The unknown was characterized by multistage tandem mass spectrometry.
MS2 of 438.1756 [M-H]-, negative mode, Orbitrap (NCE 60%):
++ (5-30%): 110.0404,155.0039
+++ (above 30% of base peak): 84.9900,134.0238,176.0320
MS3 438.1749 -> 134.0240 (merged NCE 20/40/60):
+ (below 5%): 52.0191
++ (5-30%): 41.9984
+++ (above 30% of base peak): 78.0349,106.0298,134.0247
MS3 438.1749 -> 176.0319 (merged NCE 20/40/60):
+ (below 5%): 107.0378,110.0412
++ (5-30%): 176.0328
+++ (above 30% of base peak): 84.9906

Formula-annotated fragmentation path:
C20H23F3N5O3- -(C13H19F3N4O)-> C7H4NO2-
formula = C20H24F3N5O3
smiles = C(C(=O)Nc1ccc(OC(F)(F)F)cc1)N1CCC(c2nn(C)c(=O)n2C2CC2)CC1
